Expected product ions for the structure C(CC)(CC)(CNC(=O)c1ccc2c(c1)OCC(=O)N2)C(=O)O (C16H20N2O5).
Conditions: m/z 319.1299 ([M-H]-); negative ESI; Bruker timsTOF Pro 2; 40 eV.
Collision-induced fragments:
|mz|relative abundance|
|-----|-----|
|106.0302|8|
|118.0292|9|
|120.0449|43|
|148.0405|100|
|175.0504|3|
|191.0461|46|
|203.0456|9|
Ion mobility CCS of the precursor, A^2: 181.1
